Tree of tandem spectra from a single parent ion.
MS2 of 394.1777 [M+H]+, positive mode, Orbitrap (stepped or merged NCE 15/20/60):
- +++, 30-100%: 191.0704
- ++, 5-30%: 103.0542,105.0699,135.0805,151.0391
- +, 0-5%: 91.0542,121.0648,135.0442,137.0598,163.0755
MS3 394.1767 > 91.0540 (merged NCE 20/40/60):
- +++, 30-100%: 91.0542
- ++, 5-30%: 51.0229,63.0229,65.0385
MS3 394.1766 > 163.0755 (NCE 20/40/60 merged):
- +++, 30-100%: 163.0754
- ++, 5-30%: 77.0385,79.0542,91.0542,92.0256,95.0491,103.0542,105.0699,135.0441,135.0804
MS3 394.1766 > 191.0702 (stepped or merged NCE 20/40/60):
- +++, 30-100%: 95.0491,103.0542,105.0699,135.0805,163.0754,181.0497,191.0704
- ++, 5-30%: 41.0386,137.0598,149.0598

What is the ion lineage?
C22H24N3O4+ -(C15H17N3O4)-> C7H7+
C22H24N3O4+ -(C12H13N3O2)-> C10H11O2+
C22H24N3O4+ -(C11H13N3O)-> C11H11O3+
FORMULA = C22H23N3O4
SMILES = C(=C)COc1cc(OC)ccc1C(=O)NC(C)c1nc(Cc2ccccc2)no1
